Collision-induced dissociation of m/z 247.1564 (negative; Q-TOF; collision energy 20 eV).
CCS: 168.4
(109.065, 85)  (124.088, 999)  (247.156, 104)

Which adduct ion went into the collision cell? [M-H]-
Determine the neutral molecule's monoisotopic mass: 248.1637
Formula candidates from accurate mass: C13H20N4O (-0.1 ppm), C10H21FN4O2 (-4.7 ppm), C11H25N2O2P (-6.8 ppm); 6 CHNOPSFCl formulas within 10 ppm
Candidate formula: C13H20N4O
Which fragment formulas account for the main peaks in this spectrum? 124.088 C6H10N3-, 109.065 C7H9O-
Please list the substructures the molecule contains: urea; pyrazole
Structure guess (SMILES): O=C(Nc1cc(CC)nn1C)NC1CC2CC2C1
